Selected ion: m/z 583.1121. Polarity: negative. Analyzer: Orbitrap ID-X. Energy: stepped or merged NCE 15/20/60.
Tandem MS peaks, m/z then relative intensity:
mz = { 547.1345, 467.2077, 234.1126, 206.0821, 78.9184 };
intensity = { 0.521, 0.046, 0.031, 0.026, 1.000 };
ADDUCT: [M+Cl]-
NEUTRAL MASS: 548.1423
FORMULA: C28H29BrN4O3
FRAGMENTS: 547.1345 C28H28BrN4O3-, 467.2077 C28H27N4O3-, 234.1126 C13H16NO3-, 78.9184 Br-
SMILES: CCOC(=O)C(Cc1ccc(Nc2nccc3ccncc23)cc1)NC1=C(Br)C(=O)C12CCCCC2
NAME: Zaurategrast ethyl ester
